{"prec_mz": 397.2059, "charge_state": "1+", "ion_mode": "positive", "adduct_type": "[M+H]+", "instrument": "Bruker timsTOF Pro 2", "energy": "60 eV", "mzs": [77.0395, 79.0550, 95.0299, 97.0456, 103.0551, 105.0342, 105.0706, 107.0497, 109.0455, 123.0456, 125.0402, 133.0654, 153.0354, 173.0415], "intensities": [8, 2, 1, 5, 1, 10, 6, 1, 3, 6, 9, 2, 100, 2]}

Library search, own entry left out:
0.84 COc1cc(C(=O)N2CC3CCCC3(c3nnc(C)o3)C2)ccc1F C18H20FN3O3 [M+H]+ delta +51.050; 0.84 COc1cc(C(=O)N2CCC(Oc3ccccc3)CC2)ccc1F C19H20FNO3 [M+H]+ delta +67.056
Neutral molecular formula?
C19H26F2N4O3
List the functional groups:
tertiary amine; benzene ring; piperidine
Compound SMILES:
C(c1cccc(OCC)c1OC(F)F)N1CCCC(c2nc(N(C)C)no2)C1
State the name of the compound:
5-(1-{[2-(difluoromethoxy)-3-ethoxyphenyl]methyl}piperidin-3-yl)-N,N-dimethyl-1,2,4-oxadiazol-3-amine
